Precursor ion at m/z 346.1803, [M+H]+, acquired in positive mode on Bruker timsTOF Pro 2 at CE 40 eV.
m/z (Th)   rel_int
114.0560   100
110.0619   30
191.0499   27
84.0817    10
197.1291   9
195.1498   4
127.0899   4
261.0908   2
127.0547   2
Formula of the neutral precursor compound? C15H27N3O4S
What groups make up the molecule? sulfonamide; urea; piperidine; morpholine
Resolved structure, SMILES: O=C(N1CCOCC1)N1CCCC(S(=O)(=O)NC2CCCC2)C1
